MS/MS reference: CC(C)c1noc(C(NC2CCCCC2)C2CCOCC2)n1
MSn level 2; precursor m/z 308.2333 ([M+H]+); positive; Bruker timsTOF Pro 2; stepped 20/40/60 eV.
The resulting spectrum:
strong (>30%): 196.1710
medium (5-30%): 97.0653 114.0917
weak (<5%): 308.2340
